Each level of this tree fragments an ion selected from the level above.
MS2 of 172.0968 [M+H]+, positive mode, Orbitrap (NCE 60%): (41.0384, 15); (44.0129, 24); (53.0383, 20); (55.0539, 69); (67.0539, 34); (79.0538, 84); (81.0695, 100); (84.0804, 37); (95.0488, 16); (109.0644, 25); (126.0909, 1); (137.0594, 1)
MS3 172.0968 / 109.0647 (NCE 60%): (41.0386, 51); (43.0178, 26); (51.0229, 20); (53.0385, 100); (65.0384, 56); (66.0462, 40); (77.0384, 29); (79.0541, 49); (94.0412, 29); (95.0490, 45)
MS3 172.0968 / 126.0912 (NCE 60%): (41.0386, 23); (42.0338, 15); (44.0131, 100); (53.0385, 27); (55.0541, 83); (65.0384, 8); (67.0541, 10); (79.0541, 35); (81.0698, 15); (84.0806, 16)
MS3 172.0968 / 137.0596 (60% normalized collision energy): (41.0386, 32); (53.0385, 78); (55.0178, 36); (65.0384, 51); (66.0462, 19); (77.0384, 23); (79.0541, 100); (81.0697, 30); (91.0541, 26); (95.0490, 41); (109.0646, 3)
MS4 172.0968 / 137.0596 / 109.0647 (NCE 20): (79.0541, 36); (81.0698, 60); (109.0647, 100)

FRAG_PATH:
C8H14NO3+, minus CH5NO2 gives C7H9O+
C8H14NO3+, minus CH2O2 gives C7H12NO+
C8H14NO3+, minus H5NO gives C8H9O2+, minus CO gives C7H9O+
Question: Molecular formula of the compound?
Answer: C8H13NO3
Question: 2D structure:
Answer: CC1(CCC(=O)O)CCC(=O)N1
Question: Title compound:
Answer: 3-(2-methyl-5-oxopyrrolidin-2-yl)propanoic acid
